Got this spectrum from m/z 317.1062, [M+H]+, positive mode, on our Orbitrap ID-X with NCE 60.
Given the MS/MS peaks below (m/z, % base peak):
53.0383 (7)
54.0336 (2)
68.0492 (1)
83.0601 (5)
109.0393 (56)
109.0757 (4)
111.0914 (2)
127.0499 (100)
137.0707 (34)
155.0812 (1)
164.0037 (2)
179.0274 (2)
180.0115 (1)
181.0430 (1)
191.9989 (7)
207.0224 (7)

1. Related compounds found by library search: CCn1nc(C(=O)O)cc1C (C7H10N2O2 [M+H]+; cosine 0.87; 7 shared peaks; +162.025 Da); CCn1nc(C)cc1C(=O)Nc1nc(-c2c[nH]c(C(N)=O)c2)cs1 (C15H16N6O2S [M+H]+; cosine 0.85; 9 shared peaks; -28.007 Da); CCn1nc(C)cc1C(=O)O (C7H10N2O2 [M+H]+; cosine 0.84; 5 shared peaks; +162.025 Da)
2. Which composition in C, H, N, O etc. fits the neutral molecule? C15H16N4O2S
3. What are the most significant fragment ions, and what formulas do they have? 207.0224 C9H7N2O2S+; 191.9989 C8H4N2O2S+; 137.0707 C7H9N2O+; 109.0757 C6H9N2+; 109.0393 C5H5N2O+; 83.0601 C4H7N2+
4. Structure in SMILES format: CCn1nc(C)cc1C(=O)Nc1nc2ccc(OC)cc2s1
